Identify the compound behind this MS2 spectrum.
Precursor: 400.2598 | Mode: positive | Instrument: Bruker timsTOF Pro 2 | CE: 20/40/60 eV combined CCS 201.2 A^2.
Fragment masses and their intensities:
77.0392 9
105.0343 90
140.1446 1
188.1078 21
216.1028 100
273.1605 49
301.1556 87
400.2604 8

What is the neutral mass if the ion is [M+H]+? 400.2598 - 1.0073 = 399.2525 Da.
Elemental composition C23H33N3O3 (+0.8 ppm, RDBE 9), picked from 46 formulas within 10 ppm.
Peak-by-peak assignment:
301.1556 C17H21N2O3+, loss of C6H13N
273.1605 C16H21N2O2+, loss of C7H13NO
216.1028 C13H14NO2+, loss of C10H20N2O
188.1078 C12H14NO+, loss of C11H20N2O2
105.0343 C7H5O+, loss of C16H29N3O2; benzoyl
77.0392 C6H5+, loss of C17H29N3O3; phenyl
Output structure CC(C)(NC(=O)C1CCCN(C(=O)c2ccccc2)C1)C(=O)NCC1CCCC1, formula C23H33N3O3.
